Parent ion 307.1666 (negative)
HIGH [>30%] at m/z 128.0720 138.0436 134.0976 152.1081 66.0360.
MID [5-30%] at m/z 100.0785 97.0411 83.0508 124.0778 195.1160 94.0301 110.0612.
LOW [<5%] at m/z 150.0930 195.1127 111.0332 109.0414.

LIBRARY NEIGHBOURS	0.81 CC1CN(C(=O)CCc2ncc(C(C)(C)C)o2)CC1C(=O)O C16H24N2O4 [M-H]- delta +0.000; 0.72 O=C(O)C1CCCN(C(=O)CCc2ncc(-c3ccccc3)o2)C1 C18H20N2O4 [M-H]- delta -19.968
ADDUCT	[M-H]-
CANDIDATE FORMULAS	C16H24N2O4 (+0.9 ppm), C11H25ClN6O2 (+3.6 ppm), C10H25N6O3P (+4.2 ppm); 22 CHNOPSFCl formulas within 10 ppm
FORMULA	C16H24N2O4
PRECURSOR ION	C16H23N2O4-
SMILES	CC(C)(C)c1cnc(CCC(=O)NC2CCCC2C(=O)O)o1
INSTRUMENT	Bruker timsTOF Pro 2
COLLISION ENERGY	60 eV
CCS	178.0
